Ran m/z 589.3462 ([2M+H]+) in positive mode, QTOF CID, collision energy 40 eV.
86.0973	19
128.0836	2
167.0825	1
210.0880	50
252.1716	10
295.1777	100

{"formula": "C14H22N4O3", "fragments": "295.1777 C14H23N4O3+; 252.1716 C13H22N3O2+; 210.0880 C9H12N3O3+; 86.0973 C5H12N+", "groups": "amide, lactam", "smiles": "CC(C)CN1CC(C(=O)N(C)CCc2ncon2)CC1=O"}
